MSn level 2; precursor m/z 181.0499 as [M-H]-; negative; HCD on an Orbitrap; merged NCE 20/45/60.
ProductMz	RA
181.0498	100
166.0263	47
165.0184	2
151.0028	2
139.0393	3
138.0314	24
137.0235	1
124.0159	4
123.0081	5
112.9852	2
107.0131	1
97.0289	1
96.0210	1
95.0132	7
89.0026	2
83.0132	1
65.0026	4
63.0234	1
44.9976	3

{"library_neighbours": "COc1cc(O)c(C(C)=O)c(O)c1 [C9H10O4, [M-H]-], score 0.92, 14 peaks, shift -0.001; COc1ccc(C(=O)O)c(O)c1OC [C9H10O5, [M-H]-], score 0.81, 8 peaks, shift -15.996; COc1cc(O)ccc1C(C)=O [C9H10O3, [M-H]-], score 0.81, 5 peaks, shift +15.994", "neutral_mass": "182.0579", "formula": "C9H10O4", "neutral_losses": "CH3 (a methyl radical) to 166.0263", "np_class": "Polyketides / Phloroglucinols", "name": "1-(2,4-Dihydroxy-6-methoxyphenyl)ethan-1-one", "smiles": "COc1cc(O)cc(O)c1C(C)=O", "main_family": "Asteraceae"}
